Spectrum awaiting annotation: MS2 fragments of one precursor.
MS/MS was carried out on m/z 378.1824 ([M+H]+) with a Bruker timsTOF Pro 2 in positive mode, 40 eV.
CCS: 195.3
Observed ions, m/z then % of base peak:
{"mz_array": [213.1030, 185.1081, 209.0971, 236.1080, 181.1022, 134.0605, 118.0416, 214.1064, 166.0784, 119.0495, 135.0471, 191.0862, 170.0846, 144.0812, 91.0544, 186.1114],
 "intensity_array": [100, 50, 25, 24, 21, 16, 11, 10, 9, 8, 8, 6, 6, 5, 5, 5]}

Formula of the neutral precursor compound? C22H23N3O3. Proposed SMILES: Cc1cc(C)n(Cc2cccc(C(=O)NC(Cc3ccccc3)C(=O)O)c2)n1. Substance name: 2-({3-[(3,5-dimethyl-1H-pyrazol-1-yl)methyl]phenyl}formamido)-3-phenylpropanoic acid.
